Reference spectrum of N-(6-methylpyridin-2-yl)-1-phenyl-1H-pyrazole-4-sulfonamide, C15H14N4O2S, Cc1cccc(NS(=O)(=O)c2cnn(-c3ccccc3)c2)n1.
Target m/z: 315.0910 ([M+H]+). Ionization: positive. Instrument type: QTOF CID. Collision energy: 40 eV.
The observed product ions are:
<peaks>
80.0506;28 "C5H6N+"
81.0576;26
92.0482;4 "C6H6N+"
104.0506;44
107.0603;9 "C6H7N2+"
107.0633;4
108.0694;100 "C6H8N2+"
115.0558;15
115.0611;5
117.0581;4
118.0684;6
145.0746;6 "C9H9N2+"
145.0809;7
156.0596;5
248.1049;4
249.1139;4
</peaks>
Collision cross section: 174.5
